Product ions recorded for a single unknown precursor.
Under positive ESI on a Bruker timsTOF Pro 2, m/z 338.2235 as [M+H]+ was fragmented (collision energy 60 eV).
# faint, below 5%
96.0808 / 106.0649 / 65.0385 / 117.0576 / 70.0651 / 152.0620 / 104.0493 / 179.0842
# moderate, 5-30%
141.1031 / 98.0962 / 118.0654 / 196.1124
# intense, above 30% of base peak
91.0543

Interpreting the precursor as [M+H]+ gives M = 338.2235 - 1.0073, i.e. 337.2162 Da.
Candidates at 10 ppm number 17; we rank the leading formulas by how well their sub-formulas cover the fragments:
C21H27N3O +2.4 ppm, 100%
C18H28FN3O2 -1.0 ppm, 94%
C18H31N3OS -7.6 ppm, 93%
C19H32NO2P -2.5 ppm, 84%
C14H24FN9 +7.0 ppm, 84%
Formula C21H27N3O matches the most product ion signal (+2.4 ppm, 10 rings plus double bonds).
Interpretation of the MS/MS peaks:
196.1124 C14H14N+, loss of C7H14N2O
141.1031 C7H13N2O+, loss of C14H15N
118.0654 C8H8N+, loss of C13H20N2O
98.0962 C6H12N+, loss of C15H16N2O
91.0543 C7H7+, loss of C14H21N3O; benzyl/tropylium
Verdict: CN1CCC(NC(=O)CN(Cc2ccccc2)c2ccccc2)CC1 (formula C21H27N3O).
